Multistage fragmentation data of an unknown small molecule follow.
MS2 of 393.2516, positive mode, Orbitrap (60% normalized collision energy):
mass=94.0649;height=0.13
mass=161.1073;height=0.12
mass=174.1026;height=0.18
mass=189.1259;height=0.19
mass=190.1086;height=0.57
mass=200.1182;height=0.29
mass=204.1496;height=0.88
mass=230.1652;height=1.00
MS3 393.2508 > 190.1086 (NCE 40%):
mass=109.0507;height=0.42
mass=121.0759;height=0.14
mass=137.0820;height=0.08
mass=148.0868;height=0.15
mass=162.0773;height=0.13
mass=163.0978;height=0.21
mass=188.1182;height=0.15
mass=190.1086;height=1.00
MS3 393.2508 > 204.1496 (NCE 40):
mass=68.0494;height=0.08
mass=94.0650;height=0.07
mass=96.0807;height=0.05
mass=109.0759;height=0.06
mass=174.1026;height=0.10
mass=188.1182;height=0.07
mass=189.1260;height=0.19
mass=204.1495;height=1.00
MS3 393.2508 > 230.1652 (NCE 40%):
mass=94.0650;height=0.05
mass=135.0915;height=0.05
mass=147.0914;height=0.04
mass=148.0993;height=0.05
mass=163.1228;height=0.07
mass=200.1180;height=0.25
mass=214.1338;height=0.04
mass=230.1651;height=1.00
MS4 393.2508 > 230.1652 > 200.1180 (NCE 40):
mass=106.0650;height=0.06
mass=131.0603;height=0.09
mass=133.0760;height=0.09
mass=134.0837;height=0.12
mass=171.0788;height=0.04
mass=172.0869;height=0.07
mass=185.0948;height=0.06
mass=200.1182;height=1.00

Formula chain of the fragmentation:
C21H29N8+ -(C12H17N3)-> C9H12N5+
C21H29N8+ -(C9H11N5)-> C12H18N3+
C21H29N8+ -(C7H9N5)-> C14H20N3+ -(C2H6)-> C12H14N3+
ADDUCT: [M+H]+
FORMULA: C21H28N8
SMILES: CCc1c(C)nc(C2CC2)nc1N1CCN(c2c(C)c(C)nc3ncnn23)CC1
